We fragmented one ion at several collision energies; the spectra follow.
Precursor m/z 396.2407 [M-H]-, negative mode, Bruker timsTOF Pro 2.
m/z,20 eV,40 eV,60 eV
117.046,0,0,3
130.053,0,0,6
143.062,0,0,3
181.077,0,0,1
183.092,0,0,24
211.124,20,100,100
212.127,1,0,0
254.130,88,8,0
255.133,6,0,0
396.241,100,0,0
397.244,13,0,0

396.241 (C22H30N5O2-) is most intense at low collision energy but is overtaken by 211.124 (C14H15N2-) at high collision energy.
FORMULA: C22H31N5O2
SMILES: O=C(NC(c1nc2ccccc2[nH]1)C1CCCCC1)N1CC(N2CCC(O)C2)C1
